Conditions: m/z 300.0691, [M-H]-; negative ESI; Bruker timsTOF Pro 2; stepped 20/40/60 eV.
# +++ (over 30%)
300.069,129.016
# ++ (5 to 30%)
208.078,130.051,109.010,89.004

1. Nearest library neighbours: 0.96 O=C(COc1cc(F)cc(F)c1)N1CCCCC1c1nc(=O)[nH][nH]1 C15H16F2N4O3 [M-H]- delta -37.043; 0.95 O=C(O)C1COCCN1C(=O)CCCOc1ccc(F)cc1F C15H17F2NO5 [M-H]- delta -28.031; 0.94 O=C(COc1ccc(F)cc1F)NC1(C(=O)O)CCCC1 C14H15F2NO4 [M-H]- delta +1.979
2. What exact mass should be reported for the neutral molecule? 301.0762
3. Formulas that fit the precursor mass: C10H16N5O2PS (+0.5 ppm), C13H13F2NO5 (+0.7 ppm), C6H11ClF3N9 (-4.7 ppm), C14H14F3NOS (+5.2 ppm), C19H11NO3 (+8.2 ppm); 45 CHNOPSFCl formulas within 10 ppm
4. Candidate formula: C13H13F2NO5
5. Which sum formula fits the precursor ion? C13H12F2NO5-
6. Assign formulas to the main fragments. 130.051 C5H8NO3-, 129.016 C6H3F2O-, 89.004 C6HO-
7. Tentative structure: O=C(O)C1CN(C(=O)COc2ccc(F)cc2F)CCO1
